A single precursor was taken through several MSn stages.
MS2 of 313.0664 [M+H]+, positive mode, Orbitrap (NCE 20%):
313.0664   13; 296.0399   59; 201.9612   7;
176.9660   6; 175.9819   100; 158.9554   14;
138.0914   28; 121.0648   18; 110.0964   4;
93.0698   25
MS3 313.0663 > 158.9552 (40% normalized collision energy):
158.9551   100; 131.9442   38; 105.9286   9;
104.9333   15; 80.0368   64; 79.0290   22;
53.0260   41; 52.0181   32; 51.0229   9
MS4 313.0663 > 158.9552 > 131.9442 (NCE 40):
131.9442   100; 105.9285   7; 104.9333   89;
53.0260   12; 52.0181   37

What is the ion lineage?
C12H18BrN4O+ -(C8H14N2O)-> C4H4BrN2+ -(CHN)-> C3H3BrN+
From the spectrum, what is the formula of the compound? C12H17BrN4O. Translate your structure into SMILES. NC1CC2CC(C(=O)NCc3[nH]ncc3Br)CC12.
